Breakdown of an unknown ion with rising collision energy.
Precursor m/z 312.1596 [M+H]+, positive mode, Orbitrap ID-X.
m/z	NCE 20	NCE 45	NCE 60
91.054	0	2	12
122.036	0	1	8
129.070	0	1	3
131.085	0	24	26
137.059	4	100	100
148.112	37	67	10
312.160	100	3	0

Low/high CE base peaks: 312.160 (C19H22NO3+) / 137.059 (C8H9O2+).
Which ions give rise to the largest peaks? 148.112 C10H14N+; 137.059 C8H9O2+; 131.085 C10H11+; 91.054 C7H7+
What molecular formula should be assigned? C19H21NO3
Can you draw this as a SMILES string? c1(C2CCN(C(=O)Cc3ccc(O)c(OC)c3)C2)ccccc1
